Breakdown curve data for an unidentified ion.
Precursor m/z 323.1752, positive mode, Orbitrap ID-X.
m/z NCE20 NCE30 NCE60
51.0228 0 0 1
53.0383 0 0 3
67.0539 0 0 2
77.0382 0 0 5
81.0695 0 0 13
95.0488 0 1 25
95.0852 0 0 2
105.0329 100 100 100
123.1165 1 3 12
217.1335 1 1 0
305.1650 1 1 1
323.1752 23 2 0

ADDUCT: [M+H]+
FORMULA: C20H22N2O2
SMILES: CC1CN(C(=O)c2ccccc2)C(C)CN1C(=O)c1ccccc1
NAME: 1,4-dibenzoyl-2,5-dimethylpiperazine
